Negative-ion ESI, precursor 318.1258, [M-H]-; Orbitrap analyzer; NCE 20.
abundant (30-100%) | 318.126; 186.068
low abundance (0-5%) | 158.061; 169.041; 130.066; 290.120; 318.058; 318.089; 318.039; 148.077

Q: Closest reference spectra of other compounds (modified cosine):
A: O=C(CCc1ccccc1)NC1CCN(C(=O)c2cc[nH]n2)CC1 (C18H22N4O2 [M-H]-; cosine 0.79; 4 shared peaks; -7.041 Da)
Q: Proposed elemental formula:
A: C19H17N3O2
Q: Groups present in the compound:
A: amide, phenol, benzene ring, pyridine
Q: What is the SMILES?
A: O=C(CCc1ccccc1)NN=Cc1ccc2cccc(O)c2n1
